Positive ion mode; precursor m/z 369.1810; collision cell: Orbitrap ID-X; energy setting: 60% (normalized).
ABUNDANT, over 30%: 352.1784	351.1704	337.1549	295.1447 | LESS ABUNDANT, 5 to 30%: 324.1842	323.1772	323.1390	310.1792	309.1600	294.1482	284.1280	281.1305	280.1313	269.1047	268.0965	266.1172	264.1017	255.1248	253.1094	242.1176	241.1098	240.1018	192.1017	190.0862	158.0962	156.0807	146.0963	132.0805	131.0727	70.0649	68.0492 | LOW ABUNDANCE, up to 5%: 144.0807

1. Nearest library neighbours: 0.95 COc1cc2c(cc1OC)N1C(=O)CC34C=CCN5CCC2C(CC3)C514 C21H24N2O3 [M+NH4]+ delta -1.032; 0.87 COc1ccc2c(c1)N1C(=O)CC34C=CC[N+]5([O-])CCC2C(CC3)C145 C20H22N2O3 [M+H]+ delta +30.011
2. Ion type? [M+H]+
3. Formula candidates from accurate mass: C21H24N2O4 (+0.3 ppm), C14H24N8O2S (-1.5 ppm), C18H25FN2O5 (-2.8 ppm), C14H21F5N6 (-2.9 ppm), C14H21FN8O3 (+4.5 ppm); 33 CHNOPSFCl formulas within 5 ppm
4. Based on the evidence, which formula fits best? C21H24N2O4
5. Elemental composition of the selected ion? C21H25N2O4+
6. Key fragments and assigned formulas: 352.1784 C21H24N2O3+; 351.1704 C21H23N2O3+; 337.1549 C20H21N2O3+
7. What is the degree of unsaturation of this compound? 11
8. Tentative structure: COc1cc2c(cc1OC)N1C(=O)CC34C=CC[N+]5([O-])CCC2C(CC3)C145
